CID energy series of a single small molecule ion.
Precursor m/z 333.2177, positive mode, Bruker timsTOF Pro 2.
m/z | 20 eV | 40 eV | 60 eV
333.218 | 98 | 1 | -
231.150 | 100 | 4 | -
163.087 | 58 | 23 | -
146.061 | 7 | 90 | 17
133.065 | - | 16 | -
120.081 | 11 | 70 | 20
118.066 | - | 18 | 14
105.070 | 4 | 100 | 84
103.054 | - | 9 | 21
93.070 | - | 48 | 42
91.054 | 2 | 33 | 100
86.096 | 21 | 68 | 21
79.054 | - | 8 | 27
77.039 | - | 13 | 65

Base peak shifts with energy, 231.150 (C14H19N2O+) first, then 91.054 (C7H7+) at the top of the ramp.
adduct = [M+H]+
fragments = 231.150 C14H19N2O+; 163.087 C9H11N2O+; 146.061 C9H8NO+; 133.065 C9H9O+; 120.081 C8H10N+; 118.066 C8H8N+; 105.070 C8H9+; 103.054 C8H7+
formula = C19H28N2O3
smiles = CC(NC(=O)NCc1ccc(COC2CCOCC2)cc1)C1CC1
